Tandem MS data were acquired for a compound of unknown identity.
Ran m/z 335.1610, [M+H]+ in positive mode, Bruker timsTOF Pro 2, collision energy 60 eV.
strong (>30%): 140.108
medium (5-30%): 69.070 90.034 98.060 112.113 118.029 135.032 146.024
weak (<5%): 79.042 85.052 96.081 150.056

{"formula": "C17H22N2O5", "smiles": "COC(=O)Nc1cccc(C(=O)OCCN2CCCCCC2=O)c1"}
